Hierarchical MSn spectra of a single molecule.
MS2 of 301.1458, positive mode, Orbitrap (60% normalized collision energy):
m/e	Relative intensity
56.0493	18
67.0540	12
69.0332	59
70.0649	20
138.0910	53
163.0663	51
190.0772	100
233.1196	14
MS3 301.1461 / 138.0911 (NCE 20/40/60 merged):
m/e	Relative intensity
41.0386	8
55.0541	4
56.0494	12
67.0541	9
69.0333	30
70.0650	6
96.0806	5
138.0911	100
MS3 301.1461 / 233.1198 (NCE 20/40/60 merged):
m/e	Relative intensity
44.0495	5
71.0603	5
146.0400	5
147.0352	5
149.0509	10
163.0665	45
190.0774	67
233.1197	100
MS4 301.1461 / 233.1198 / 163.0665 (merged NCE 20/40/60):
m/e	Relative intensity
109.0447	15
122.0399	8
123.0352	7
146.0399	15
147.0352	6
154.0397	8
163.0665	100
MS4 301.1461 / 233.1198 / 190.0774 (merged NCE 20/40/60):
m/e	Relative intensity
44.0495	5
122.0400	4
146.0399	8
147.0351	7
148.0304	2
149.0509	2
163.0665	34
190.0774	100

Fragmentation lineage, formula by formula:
C16H18FN4O+, minus C8H6FN3 gives C8H12NO+
C16H18FN4O+, minus C4H4O gives C12H14FN4+, minus C2H5N gives C10H9FN3+
Question: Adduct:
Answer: [M+H]+
Question: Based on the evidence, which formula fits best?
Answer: C16H17FN4O
Question: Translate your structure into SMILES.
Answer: O=C(C1CC1)N1CCN(c2ncnc3ccc(F)cc23)CC1
